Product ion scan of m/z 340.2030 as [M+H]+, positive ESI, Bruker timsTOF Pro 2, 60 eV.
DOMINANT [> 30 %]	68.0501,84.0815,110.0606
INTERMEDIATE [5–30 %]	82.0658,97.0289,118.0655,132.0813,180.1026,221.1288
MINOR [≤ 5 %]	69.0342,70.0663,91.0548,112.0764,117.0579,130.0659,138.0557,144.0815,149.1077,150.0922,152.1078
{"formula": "C20H25N3O2", "smiles": "Cc1noc(C)c1CC(=O)N1CCCC1CN1CCc2ccccc21"}
